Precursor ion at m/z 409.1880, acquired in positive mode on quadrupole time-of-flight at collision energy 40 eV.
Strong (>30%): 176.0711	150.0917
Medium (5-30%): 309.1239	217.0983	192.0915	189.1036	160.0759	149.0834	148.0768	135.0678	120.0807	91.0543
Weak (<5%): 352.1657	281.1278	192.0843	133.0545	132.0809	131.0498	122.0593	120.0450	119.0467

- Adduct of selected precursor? [M+H]+
- Monoisotopic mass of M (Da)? 408.1798
- Chemical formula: C22H24N4O4
- Which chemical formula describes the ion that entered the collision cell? C22H25N4O4+
- Major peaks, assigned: 309.1239 C18H17N2O3+, 176.0711 C10H10NO2+, 150.0917 C9H12NO+
- What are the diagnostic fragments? 91.0543 = benzyl/tropylium
- Please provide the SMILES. N1CCN(C(=O)c2ccc(CNC(=O)c3ccc4c(c3)N(C)CCO4)cc2)CC1=O
